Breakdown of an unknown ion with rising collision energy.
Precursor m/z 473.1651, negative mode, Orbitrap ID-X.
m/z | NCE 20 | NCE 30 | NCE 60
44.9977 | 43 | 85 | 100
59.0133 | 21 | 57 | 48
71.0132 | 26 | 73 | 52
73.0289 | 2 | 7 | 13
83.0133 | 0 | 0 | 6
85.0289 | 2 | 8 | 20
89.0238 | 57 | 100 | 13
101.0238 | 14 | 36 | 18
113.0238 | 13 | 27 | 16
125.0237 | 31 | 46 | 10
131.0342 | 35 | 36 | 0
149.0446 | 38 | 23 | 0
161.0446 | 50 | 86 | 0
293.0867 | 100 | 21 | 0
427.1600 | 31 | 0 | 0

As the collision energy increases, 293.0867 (C11H17O9-) gives way to 44.9977 (CHO2-) as the dominant ion.
Q: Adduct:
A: [M+HCOO]-
Q: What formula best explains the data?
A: C20H28O10
Q: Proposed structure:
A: OCC1OC(OCC2OC(OCC=Cc3ccccc3)C(O)C(O)C2O)C(O)C1O
Q: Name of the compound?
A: Rosarin
